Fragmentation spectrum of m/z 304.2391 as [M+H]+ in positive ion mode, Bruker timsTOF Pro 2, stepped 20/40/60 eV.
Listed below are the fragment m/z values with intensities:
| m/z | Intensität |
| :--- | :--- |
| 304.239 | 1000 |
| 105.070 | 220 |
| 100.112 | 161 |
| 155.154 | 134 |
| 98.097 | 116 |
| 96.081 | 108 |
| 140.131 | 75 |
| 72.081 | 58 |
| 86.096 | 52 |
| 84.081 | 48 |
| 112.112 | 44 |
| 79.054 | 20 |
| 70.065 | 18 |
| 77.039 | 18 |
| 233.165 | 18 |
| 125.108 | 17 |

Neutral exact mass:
303.2311
What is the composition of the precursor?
C18H30N3O+
Which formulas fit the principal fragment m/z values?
155.154 C9H19N2+; 140.131 C8H16N2+; 105.070 C8H9+; 100.112 C6H14N+; 98.097 C6H12N+; 96.081 C6H10N+; 86.096 C5H12N+; 72.081 C4H10N+
How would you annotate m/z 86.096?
C5H12N+
Neutral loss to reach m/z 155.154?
C9H11NO
Molecular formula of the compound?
C18H29N3O
Total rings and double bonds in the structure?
6
Structural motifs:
amide; tertiary amine; benzene ring
Putative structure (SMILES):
c1(C)cccc(CNC(=O)CN2CCCN(CC)CC2C)c1
